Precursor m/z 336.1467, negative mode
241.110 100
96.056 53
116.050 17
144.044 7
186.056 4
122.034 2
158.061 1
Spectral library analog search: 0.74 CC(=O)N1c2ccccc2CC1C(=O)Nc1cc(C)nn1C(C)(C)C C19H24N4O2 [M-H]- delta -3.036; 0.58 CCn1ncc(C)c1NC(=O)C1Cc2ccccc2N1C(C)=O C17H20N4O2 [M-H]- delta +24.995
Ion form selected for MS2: [M-H]-
Formula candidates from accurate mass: C18H19N5O2 (+0.3 ppm), C13H22F3N5S (-2.4 ppm), C15H25F2NO3S (+4.9 ppm), C9H22F3N5O5 (-9.9 ppm); 36 CHNOPSFCl formulas within 10 ppm
Provide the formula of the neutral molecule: C18H19N5O2
What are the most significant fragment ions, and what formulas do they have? 241.110 C13H13N4O-, 186.056 C11H8NO2-, 144.044 C9H6NO-, 116.050 C8H6N-, 96.056 C4H6N3-
Rings/DBs: 12
Can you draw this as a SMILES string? CC(=O)N1c2ccccc2CC1C(=O)Nc1cc(C)n(CCC#N)n1
What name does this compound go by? (2S)-1-acetyl-N-[1-(2-cyanoethyl)-5-methyl-1H-pyrazol-3-yl]-2,3-dihydro-1H-indole-2-carboxamide
Which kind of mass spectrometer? Bruker timsTOF Pro 2
Which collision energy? 40 eV
CCS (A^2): 201.3
